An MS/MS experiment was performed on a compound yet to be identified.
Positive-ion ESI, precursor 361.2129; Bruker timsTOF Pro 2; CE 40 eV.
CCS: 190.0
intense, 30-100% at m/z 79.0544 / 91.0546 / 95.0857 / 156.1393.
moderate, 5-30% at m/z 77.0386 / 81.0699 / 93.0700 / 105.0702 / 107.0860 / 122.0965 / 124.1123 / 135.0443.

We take [M+H]+, so the intact neutral weighs 361.2129 - 1.0073 = 360.2056 Da.
Formula: C20H28N2O4, +2.0 ppm, RDBE 8 (one of 41 candidates at 10 ppm).
Annotated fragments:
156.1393 C9H18NO+, loss of C11H11NO3
135.0443 C8H7O2+, loss of C12H22N2O2
107.0860 C8H11+, loss of C12H18N2O4
105.0702 C8H9+, loss of C12H20N2O4
95.0857 C7H11+, loss of C13H18N2O4
91.0546 C7H7+, loss of C13H22N2O4
79.0544 C6H7+, loss of C14H22N2O4
Candidate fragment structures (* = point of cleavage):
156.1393 *N1CC(COC)(C2CCC2)C1
135.0443 *C1COc2ccccc2O1
79.0544 *c1ccccc1*
The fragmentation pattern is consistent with COCC1(C2CCC2)CN(C(=O)NCCC2COc3ccccc3O2)C1, formula C20H28N2O4.
